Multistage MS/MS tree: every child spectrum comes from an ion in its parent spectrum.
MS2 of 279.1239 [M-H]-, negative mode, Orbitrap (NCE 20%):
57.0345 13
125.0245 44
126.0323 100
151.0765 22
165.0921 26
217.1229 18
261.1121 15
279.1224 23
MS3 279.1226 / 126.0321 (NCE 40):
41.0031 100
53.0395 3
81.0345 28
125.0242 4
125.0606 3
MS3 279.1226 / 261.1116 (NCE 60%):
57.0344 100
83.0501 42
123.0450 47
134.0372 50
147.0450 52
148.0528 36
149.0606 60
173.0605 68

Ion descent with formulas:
C15H19O5-, minus H2O gives C15H17O4-
- Formula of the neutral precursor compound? C15H20O5
- Is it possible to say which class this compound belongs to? Lipids and lipid-like molecules > Prenol lipids > Terpene lactones
- Which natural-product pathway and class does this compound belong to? Terpenoids / Sesquiterpenoids / Germacrane sesquiterpenoids
- Assigned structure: O1C2CCC3(C)OC3CC3=C(C)C(=O)OC3(O)CC12C
- Exam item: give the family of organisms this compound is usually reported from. Apiaceae
